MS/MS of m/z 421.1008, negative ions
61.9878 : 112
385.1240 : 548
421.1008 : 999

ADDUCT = [M+Cl]-
FORMULA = C20H20ClFN4O
SMILES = CC(NC(=O)C1CCN(c2ccc(C#N)cn2)CC1)c1ccc(Cl)c(F)c1
INSTRUMENT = Orbitrap ID-X
COLLISION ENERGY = NCE 15%
